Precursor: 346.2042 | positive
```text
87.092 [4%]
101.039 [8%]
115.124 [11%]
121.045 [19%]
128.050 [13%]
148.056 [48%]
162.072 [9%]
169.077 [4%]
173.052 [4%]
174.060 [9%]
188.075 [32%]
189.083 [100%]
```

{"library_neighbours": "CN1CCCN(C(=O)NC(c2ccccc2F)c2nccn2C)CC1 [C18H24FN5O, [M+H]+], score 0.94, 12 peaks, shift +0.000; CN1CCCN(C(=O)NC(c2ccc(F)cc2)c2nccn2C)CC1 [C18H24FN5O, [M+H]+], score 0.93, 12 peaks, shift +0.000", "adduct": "[M+H]+", "formula": "C18H24FN5O", "fragments": "189.083 C11H10FN2+; 188.075 C11H9FN2+; 174.060 C10H7FN2+; 173.052 C10H6FN2+; 115.124 C6H15N2+", "name": "N-[(3-fluorophenyl)(1-methyl-1H-imidazol-2-yl)methyl]-4-methyl-1,4-diazepane-1-carboxamide", "smiles": "CN1CCCN(C(=O)NC(c2cccc(F)c2)c2nccn2C)CC1", "instrument": "Bruker timsTOF Pro 2", "collision_energy": "60 eV", "ccs": "178.1"}
